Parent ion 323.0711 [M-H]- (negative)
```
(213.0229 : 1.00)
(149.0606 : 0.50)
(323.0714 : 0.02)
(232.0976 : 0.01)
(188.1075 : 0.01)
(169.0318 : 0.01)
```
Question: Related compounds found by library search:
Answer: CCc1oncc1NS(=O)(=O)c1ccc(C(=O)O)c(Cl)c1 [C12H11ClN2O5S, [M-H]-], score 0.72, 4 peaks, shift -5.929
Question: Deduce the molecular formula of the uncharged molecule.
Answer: C14H16N2O5S
Question: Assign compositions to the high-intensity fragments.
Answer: 213.0229 C9H9O4S-, 149.0606 C9H9O2-
Question: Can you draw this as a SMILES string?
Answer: CCc1oncc1NS(=O)(=O)c1cc(C(=O)O)cc(C)c1C
Question: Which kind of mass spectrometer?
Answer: Bruker timsTOF Pro 2
Question: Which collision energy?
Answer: 20/40/60 eV combined
Question: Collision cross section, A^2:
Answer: 170.6
